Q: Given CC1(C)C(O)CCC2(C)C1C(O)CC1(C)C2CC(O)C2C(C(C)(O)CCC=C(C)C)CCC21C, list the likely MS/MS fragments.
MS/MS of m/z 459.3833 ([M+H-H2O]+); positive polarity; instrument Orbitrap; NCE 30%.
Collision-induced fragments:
HIGH [> 30 %]: m/z 95.085, 107.085, 109.101, 123.116, 187.148, 189.163, 203.179, 205.159, 207.174, 217.195, 221.190, 405.352, 423.362, 459.383
MID [5–30 %]: m/z 133.101, 135.116, 147.116, 149.132, 215.179, 441.373
